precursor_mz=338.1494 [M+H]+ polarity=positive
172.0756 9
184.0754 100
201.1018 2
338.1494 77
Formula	C19H19N3O3
Precursor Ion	C19H20N3O3+
Groups	amide; benzene ring; pyridine
Name	2-(3,5-DIMETHYL-1,2-OXAZOL-4-YL)-N-[(2-PHENOXYPYRIDIN-3-YL)METHYL]ACETAMIDE
Smiles	Cc1noc(C)c1CC(=O)NCc1cccnc1Oc1ccccc1
Instrument	Orbitrap ID-X
Collision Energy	NCE 20%
